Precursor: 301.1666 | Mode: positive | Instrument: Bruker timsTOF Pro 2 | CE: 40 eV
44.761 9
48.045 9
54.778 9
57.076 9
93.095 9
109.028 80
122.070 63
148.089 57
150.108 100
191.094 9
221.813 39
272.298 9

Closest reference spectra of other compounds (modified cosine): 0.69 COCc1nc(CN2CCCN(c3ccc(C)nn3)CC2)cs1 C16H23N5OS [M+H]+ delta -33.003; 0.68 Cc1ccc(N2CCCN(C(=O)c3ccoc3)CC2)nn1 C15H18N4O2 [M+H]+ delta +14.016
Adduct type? [M+H]+
Formula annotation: C16H20N4O2
Assign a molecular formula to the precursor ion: C16H21N4O2+
Peak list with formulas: 148.089 C8H10N3+; 122.070 C6H8N3+; 109.028 C6H5O2+
Which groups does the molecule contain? amide; furan
Putative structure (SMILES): Cc1ccc(N2CCCN(C(=O)c3ccc(C)o3)CC2)nn1
